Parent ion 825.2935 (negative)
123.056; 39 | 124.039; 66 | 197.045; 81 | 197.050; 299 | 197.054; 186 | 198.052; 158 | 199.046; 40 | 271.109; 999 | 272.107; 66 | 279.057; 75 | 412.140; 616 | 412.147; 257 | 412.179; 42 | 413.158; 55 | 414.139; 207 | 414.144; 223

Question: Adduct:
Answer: [2M-H]-
Question: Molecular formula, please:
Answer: C22H24ClN3O3
Question: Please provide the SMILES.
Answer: Cc1c(Cl)cccc1NC(=O)CNC(=O)C1CC(=O)N(CCc2ccccc2)C1
Question: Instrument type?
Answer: Bruker timsTOF Pro 2
Question: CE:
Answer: 60 eV
Question: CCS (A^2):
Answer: 282.3
